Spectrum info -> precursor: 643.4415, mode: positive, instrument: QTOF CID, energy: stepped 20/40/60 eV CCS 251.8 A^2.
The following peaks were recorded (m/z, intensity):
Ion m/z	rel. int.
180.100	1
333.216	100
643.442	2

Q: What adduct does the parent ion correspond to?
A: [2M+Na]+
Q: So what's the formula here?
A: C17H30N2O3
Q: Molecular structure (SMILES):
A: CCOC(=O)C1CCN(C(=O)NC2CCCC(C)C2C)CC1
